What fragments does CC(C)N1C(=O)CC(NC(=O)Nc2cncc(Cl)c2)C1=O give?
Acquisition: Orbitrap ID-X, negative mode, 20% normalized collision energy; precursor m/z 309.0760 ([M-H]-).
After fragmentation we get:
strong (>30%): 41.9981 [CNO-] 127.0063 [C5H4ClN2-] 170.0121 [C6H5ClN3O-]
medium (5-30%): 181.0612 [C8H9N2O3-] 266.0695 [C12H13ClN3O2-] 309.0742 [C13H14ClN4O3-]
weak (<5%): 96.0086 [C4H2NO2-] 206.9959 [C9H4ClN2O2-] 224.0227 [C9H7ClN3O2-]
